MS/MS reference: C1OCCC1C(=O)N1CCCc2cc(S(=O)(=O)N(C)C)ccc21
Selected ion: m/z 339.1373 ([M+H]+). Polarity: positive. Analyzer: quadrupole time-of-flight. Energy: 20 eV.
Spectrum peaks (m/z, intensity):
**over 30%** 196.043 [C9H10NO2S+] 339.138 [C16H23N2O4S+]
**5 to 30%** 132.082 [C9H10N+] 148.077 169.134 230.123 294.082 [C14H16NO4S+] 321.128 [C16H21N2O3S+]
**up to 5%** 241.100 [C11H17N2O2S+] 246.114
